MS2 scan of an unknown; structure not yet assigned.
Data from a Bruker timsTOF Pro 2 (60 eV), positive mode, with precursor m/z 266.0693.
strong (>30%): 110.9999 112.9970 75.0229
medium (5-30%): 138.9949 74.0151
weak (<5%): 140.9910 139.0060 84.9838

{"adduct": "[M+H]+", "neutral_mass": "265.0618", "precursor_ion": "C12H13ClN3O2+", "fragments": "138.9949 C7H4ClO+, 110.9999 C6H4Cl+, 75.0229 C6H3+, 74.0151 C6H2+", "formula": "C12H12ClN3O2", "rdbe": "8", "groups": "amide, benzene ring, aryl chloride", "smiles": "CC(C)(NC(=O)c1ccc(Cl)cc1)c1ncon1"}
